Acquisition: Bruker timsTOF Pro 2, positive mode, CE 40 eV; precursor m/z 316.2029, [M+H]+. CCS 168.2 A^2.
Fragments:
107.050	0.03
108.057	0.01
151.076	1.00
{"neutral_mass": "315.1947", "formula": "C18H25N3O2", "precursor_ion": "C18H26N3O2+", "fragments": "151.076 C9H11O2+", "smiles": "COc1ccc(CN2CCCC2Cn2ccnc2C)cc1OC"}
